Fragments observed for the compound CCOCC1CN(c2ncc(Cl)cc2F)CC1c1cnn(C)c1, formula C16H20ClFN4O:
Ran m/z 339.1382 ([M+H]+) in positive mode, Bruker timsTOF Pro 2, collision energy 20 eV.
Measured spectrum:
Peak;mz;rel_int;assignment
1;95.060;0.05;C5H7N2+
2;121.076;0.05;C7H9N2+
3;135.092;0.11;C8H11N2+
4;147.092;0.10;C9H11N2+
5;149.107;0.03;C9H13N2+
6;159.013;0.21;C6H5ClFN2+
7;181.134;0.48;C10H17N2O+
8;193.134;0.02;C11H17N2O+
9;211.044;0.04;C10H9ClFN2+
10;257.085;0.04;C12H15ClFN2O+
11;293.097;0.16;C14H15ClFN4+
12;339.139;1.00;C16H21ClFN4O+
CCS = 181.4
